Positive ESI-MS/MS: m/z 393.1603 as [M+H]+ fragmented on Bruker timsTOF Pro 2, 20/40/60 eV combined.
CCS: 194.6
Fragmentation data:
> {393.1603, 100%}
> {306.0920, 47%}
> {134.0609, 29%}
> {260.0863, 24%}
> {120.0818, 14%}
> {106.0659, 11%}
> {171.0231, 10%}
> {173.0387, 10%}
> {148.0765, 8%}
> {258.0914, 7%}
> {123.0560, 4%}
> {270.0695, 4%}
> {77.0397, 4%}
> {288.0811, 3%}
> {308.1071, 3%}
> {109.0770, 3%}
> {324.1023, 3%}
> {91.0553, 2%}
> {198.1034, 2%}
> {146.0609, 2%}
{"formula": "C18H24N4O4S", "smiles": "Cc1nn(CC(=O)N(C)c2ccccc2)c(C)c1S(=O)(=O)N1CCOCC1"}
